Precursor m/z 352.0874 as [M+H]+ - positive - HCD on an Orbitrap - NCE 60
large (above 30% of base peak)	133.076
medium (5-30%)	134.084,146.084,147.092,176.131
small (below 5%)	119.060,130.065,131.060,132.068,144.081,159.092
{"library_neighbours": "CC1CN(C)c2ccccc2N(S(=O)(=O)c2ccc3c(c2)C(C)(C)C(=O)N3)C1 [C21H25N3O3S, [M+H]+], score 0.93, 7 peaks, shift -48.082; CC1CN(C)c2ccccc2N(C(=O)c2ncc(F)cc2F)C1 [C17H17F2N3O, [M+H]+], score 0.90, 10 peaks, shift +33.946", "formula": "C16H18ClN3O2S", "fragments": "176.131 C11H16N2+; 134.084 C8H10N2+; 133.076 C8H9N2+", "smiles": "CC1CN(C)c2ccccc2N(S(=O)(=O)c2cncc(Cl)c2)C1"}
